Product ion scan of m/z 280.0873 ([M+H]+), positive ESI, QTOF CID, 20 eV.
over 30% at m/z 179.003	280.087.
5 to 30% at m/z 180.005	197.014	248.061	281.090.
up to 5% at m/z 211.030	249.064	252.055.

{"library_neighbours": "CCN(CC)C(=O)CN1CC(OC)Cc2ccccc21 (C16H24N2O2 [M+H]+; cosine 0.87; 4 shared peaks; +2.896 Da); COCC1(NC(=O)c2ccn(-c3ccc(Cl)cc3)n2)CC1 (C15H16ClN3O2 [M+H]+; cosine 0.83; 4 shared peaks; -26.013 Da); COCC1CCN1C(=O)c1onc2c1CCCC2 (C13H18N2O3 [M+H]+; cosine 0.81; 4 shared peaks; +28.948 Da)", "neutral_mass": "279.0790", "candidate_formulas": "C7H16ClF2N3O4 (+1.0 ppm), C11H13N5O2S (+3.7 ppm), C15H15ClFNO (-9.3 ppm), C12H14N3O3P (+9.8 ppm); 30 CHNOPSFCl formulas within 10 ppm", "formula": "C11H13N5O2S", "precursor_ion": "C11H14N5O2S+", "smiles": "COC1CCN(C(=O)c2csc(-c3nnc[nH]3)n2)C1", "name": "3-{4-[(3R)-3-methoxypyrrolidine-1-carbonyl]-1,3-thiazol-2-yl}-4H-1,2,4-triazole"}
